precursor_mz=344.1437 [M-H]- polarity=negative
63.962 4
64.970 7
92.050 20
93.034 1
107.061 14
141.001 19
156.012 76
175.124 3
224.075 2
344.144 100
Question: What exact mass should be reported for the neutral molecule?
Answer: 345.1511
Question: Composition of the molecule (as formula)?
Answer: C18H23N3O2S
Question: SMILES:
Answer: Cc1cc(N2CCC(CNS(=O)(=O)c3ccccc3)CC2)ccn1
Question: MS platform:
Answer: Orbitrap ID-X
Question: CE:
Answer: stepped or merged NCE 20/45/60
